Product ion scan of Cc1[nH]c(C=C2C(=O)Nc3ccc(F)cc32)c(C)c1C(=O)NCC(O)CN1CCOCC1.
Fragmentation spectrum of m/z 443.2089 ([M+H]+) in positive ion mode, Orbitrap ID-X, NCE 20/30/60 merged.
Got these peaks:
+++ (over 30%) | 283.0884 [C16H12FN2O2+]
++ (5 to 30%) | 161.1287 [C7H17N2O2+] 238.0668 [C15H9FNO+] 255.0933 [C15H12FN2O+] 443.2094 [C23H28FN4O4+] 144.1020 [C7H14NO2+] 214.0668
+ (up to 5%) | 189.0463 227.0985 [C14H12FN2+] 210.0719 [C14H9FN+] 100.0757 [C5H10NO+] 237.0827 [C15H10FN2+]
